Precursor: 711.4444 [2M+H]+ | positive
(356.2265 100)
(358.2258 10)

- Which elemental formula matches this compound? C19H33NO3S
- Peak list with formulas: 356.2265 C19H34NO3S+
- Which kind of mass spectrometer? Bruker timsTOF Pro 2
- Collision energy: 20 eV
- CCS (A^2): 272.4
